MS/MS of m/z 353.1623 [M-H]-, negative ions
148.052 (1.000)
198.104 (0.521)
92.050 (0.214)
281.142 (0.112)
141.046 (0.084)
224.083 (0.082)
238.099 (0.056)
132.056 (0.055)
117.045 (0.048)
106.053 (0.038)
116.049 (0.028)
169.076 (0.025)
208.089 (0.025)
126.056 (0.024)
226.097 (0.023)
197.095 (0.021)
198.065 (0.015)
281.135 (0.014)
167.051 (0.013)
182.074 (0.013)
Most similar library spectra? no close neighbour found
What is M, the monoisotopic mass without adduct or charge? 354.1692
Which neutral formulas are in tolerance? C19H22N4O3 (+1.1 ppm), C14H22F4N4O2 (+4.8 ppm), C10H27N8O2PS (-5.5 ppm), C19H22F4N2 (-6.6 ppm); 54 CHNOPSFCl formulas within 10 ppm
Give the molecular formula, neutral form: C19H22N4O3
What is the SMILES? c1(C2CC2)cc(NC(=O)CN2CCCC2C(=O)O)n(-c2ccccc2)n1
Which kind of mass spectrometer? Bruker timsTOF Pro 2
CE: 60 eV
CCS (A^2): 191.9
